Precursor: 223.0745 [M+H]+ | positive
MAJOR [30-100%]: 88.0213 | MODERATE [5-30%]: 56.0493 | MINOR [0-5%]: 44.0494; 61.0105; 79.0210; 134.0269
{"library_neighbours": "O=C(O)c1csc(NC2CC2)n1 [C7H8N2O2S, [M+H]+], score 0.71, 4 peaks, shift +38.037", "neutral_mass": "222.0674", "formula": "C7H14N2O4S", "fragments": "88.0213 C3H6NS+, 56.0493 C3H6N+", "np_class": "Amino acids and Peptides / Small peptides", "smiles": "OC(=O)C(N)CSCCC(N)C(=O)O", "name": "L-cystathionine", "instrument": "Orbitrap ID-X", "collision_energy": "NCE 60%"}
